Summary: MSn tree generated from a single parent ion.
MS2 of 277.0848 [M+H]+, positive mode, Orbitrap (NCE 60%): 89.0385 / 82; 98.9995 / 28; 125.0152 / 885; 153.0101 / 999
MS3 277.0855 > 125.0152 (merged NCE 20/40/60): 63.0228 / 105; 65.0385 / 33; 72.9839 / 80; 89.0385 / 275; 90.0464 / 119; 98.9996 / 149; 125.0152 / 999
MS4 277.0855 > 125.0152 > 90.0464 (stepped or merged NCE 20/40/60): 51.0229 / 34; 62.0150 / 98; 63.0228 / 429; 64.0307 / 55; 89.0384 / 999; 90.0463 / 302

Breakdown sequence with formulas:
C13H14ClN4O+ -(C6H8N4O)-> C7H6Cl+ -(Cl)-> C7H6+
FORMULA: C13H13ClN4O
SMILES: c1cc(C)c(Cl)c(C(=O)N2CCn3cnnc3C2)c1
